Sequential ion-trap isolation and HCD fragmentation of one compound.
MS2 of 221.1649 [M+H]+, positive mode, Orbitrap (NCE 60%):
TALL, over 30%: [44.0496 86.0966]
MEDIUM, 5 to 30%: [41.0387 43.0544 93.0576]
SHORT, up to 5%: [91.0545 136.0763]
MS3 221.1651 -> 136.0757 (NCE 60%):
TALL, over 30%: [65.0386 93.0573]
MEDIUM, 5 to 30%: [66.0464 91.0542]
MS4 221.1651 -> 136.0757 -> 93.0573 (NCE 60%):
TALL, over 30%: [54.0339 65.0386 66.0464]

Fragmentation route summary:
C13H21N2O+ -(C5H11N)-> C8H10NO+ -(C2H3O)-> C6H7N+
formula	C13H20N2O
smiles	CCCNC(C)C(=O)Nc1ccccc1C
name	prilocaine
